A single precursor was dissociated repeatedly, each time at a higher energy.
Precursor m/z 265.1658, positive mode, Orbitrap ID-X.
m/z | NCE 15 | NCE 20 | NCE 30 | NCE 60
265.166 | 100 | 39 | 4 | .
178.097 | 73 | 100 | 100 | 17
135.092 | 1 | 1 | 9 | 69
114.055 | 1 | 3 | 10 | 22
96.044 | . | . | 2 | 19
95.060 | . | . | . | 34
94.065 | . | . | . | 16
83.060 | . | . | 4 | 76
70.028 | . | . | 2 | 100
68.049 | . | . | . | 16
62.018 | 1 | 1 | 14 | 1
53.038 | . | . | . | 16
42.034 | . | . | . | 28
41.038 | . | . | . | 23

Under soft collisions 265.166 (C13H21N4O2+) leads; under hard collisions 70.028 (C3H4NO+) leads.
Which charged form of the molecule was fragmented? [M+H]+
Product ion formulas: 178.097 C9H12N3O+, 135.092 C8H11N2+, 114.055 C5H8NO2+, 96.044 C5H6NO+, 95.060 C5H7N2+, 94.065 C6H8N+, 83.060 C4H7N2+, 70.028 C3H4NO+
What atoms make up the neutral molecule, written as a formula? C13H20N4O2
Annotation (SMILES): Cc1cnn(C2CCN(C(=O)N3CCOCC3)C2)c1
